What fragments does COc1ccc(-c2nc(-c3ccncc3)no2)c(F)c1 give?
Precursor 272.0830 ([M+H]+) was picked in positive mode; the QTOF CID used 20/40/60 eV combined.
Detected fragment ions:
DOMINANT: 121.040,272.084 [C14H11FN3O2+]
INTERMEDIATE: 79.042 [C5H5N+],105.045
MINOR: 229.065,257.060 [C13H8FN3O2+]
